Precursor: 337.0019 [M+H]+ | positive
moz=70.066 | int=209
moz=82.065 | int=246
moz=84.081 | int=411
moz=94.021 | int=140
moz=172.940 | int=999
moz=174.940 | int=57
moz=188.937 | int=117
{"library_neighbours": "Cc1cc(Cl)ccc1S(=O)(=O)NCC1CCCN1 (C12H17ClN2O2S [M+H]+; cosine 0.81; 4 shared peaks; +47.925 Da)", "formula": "C11H14BrFN2O2S", "rdbe": "5", "smiles": "O=S(=O)(NCC1CCCN1)c1ccc(F)cc1Br", "name": "2-bromo-4-fluoro-N-[(pyrrolidin-2-yl)methyl]benzene-1-sulfonamide", "instrument": "Bruker timsTOF Pro 2", "collision_energy": "60 eV", "ccs": "163.7"}
